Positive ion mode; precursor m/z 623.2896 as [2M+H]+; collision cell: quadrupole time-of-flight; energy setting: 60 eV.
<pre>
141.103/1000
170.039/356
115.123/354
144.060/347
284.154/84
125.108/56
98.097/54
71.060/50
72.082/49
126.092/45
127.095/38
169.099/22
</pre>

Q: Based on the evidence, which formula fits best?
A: C13H21N5O2S
Q: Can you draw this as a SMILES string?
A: CC(C)c1nnc(NC(=O)N2CCNC(=O)C2C(C)C)s1
